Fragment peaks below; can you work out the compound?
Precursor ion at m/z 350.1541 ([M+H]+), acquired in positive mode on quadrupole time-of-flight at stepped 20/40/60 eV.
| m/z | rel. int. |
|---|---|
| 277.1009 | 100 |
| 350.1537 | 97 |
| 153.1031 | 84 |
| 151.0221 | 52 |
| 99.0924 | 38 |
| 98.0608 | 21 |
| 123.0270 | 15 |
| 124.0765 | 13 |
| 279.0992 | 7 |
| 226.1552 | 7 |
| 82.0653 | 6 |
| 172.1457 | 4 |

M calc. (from [M+H]+): 350.1541 - 1.0073 = 349.1468 Da
Taking C17H23N3O3S from the 60 candidates at 10 ppm (+2.3 ppm error, RDBE 8).
Working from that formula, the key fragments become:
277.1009 C14H17N2O2S+, loss of C3H7NO
226.1552 C11H20N3O2+, loss of C6H4OS
153.1031 C8H13N2O+, loss of C9H11NO2S
151.0221 C8H7OS+, loss of C9H17N3O2
124.0765 C7H10NO+, loss of C10H14N2O2S
123.0270 C7H7S+, loss of C10H17N3O3
99.0924 C5H11N2+, loss of C12H13NO3S
98.0608 C5H8NO+, loss of C12H16N2O2S
82.0653 C5H8N+, loss of C12H16N2O3S
Structure: CN(C)C(=O)CN1CCN(C(=O)C2CSc3ccccc3O2)CC1 (C17H23N3O3S).
Isomers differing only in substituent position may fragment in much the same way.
